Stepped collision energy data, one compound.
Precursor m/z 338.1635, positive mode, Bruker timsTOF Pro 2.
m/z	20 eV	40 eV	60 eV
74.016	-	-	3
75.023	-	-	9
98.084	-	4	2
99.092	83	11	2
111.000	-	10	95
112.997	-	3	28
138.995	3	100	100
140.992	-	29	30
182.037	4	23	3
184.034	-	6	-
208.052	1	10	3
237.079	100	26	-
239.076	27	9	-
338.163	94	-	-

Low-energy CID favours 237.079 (C12H14ClN2O+), whereas high-energy CID favours 138.995 (C7H4ClO+).
Question: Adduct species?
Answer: [M+H]+
Question: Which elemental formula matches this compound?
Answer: C17H24ClN3O2
Question: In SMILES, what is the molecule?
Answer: CCC(C)NC(=O)CN1CCN(C(=O)c2cccc(Cl)c2)CC1
